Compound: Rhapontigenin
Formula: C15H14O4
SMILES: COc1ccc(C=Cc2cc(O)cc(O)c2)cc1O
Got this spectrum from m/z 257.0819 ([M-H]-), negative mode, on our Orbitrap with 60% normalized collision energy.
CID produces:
strong (>30%): 241.050 213.055 199.039 197.060 196.052 185.060
medium (5-30%): 212.047 171.045
